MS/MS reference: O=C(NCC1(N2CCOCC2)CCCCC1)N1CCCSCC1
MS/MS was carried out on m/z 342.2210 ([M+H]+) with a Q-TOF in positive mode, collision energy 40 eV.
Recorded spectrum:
[118.0690,100] <C5H12NS+>
[144.0484,27] <C6H10NOS+>
[88.0759,8] <C4H10NO+>
[101.0422,8] <C5H9S+>
[255.1527,6] <C13H23N2OS+>
[90.0375,4] <C3H8NS+>
[161.0750,3] <C6H13N2OS+>
[95.0857,3] <C7H11+>
[116.0170,2] <C4H6NOS+>
Collision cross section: 178.4
